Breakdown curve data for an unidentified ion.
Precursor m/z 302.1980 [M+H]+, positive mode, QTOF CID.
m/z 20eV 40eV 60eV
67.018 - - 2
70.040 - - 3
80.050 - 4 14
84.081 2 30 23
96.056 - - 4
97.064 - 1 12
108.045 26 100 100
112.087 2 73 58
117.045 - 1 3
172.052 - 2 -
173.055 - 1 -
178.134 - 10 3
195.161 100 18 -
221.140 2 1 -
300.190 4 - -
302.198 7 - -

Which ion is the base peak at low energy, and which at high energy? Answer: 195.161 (C10H19N4+) and 108.045 (C6H6NO+), respectively.
- Formula: C16H23N5O
- Which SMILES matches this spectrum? Cc1[nH]ccc1C(=O)N1CCCCC1c1n[nH]c(C(C)C)n1
